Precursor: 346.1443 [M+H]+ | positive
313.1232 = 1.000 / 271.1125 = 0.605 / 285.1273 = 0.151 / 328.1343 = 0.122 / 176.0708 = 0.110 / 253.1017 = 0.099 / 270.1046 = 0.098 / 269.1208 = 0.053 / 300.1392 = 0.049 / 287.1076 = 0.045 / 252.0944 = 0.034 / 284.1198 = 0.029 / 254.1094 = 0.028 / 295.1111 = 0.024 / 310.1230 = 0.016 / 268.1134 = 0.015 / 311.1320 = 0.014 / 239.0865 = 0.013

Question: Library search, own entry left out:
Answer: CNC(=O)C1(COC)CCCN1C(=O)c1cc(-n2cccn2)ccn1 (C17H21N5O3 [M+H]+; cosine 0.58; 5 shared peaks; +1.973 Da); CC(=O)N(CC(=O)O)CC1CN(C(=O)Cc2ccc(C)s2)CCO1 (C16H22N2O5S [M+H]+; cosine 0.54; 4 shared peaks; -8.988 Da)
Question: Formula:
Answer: C22H19NO3
Question: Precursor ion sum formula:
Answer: C22H20NO3+
Question: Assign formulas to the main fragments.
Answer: 328.1343 C22H18NO2+; 313.1232 C22H17O2+; 285.1273 C21H17O+; 271.1125 C20H15O+; 270.1046 C20H14O+; 269.1208 C20H15N+; 253.1017 C20H13+; 176.0708 C10H10NO2+
Question: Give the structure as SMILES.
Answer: COc1ccc(C=CC(=O)NO)c(-c2ccc(-c3ccccc3)cc2)c1
Question: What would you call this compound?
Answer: HDAC8-IN-1
Question: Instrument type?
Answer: Orbitrap ID-X
Question: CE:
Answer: 30% (normalized)
